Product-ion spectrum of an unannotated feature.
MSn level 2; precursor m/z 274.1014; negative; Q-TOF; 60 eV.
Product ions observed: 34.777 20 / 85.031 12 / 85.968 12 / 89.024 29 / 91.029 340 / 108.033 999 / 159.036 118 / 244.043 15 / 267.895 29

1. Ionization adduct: [M-H]-
2. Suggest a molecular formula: C11H15F2N3O3
3. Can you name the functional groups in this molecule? alcohol; urea; pyridine
4. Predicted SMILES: CC(C)(CO)NC(=O)Nc1ccc(OC(F)F)nc1
